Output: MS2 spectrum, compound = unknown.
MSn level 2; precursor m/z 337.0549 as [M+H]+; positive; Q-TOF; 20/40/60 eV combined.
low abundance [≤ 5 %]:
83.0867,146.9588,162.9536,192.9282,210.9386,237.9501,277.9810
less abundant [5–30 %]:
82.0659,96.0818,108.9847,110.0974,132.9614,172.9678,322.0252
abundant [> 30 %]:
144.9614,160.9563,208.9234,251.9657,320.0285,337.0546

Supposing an [M+H]+ ion, M works out to 337.0549 - 1.0073 = 336.0476 Da.
Within 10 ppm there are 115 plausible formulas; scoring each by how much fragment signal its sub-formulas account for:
C7H13ClF3N6O2P -0.6 ppm, 36%
C10H13ClN4O7 +1.0 ppm, 41%
C8H15ClF2N4O4S +1.7 ppm, 81%
C11H12Cl2F2N6 +2.3 ppm, 65%
C13H18Cl2N2O2S +3.0 ppm, 89%
Going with C13H18Cl2N2O2S here - most fragments fit it, +3.0 ppm off, RDBE 5.
Candidate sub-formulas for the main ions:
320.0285 C13H16Cl2NO2S+, loss of ammonia (H3N)
251.9657 C8H8Cl2NO2S+, loss of C5H11N
208.9234 C6H3Cl2O2S+, loss of C7H16N2
144.9614 C6H3Cl2+, loss of C7H16N2O2S
108.9847 C6H2Cl+, loss of C7H17ClN2O2S
Taken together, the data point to 1-[1-(2,6-dichlorobenzenesulfonyl)piperidin-3-yl]ethan-1-amine (C13H18Cl2N2O2S; CC(N)C1CCCN(S(=O)(=O)c2c(Cl)cccc2Cl)C1).
